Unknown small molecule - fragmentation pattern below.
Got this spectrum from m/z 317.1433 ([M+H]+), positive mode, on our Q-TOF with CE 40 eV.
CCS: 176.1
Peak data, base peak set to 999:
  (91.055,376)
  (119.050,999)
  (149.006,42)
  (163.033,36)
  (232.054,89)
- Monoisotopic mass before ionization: 316.1358
- Elemental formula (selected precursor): C16H21N4OS+
- Which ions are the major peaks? 232.054 C11H10N3OS+; 119.050 C8H7O+; 91.055 C7H7+
- Which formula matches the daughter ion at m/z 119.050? C8H7O+
- Loss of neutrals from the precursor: C5H11N (piperidine) to 232.054
- Diagnostic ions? 91.055 = benzyl/tropylium
- Neutral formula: C16H20N4OS
- Double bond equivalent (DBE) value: 9
- Which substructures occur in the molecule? amide, aniline nitrogen, benzene ring, piperidine
- Best-matching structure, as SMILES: Cc1nsc(NCc2cccc(C(=O)N3CCCCC3)c2)n1
